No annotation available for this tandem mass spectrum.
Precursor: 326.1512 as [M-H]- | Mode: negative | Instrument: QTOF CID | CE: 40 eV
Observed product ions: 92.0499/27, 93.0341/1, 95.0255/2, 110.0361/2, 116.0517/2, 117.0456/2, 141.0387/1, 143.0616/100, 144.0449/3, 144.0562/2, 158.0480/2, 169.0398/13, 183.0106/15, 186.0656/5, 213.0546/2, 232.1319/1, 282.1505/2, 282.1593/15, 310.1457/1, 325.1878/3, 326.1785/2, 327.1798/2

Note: [M-H]- assumed; M = 326.1512 + 1.0073 = 327.1585 Da.
Exam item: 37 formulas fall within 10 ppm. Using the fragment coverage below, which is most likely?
C9H23FN7O3P +0.2 ppm, 87%
C18H21N3O3 +0.6 ppm, 88%
C15H22FN3O4 -2.9 ppm, 87%
Coverage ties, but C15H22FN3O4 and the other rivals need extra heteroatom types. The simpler C18H21N3O3 is right (+0.6 ppm; RDBE 10).
My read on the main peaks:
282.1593 C17H20N3O-, loss of carbon dioxide (CO2)
186.0656 C10H8N3O-, loss of C8H12O2
169.0398 C10H5N2O-, loss of C8H15NO2
143.0616 C9H7N2-, loss of C9H13NO3
92.0499 C6H6N-, loss of C12H14N2O3
The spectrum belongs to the C18H21N3O3 compound c1(C(=O)N2CCCC(CCC(=O)O)C2)cncn1-c1ccccc1.
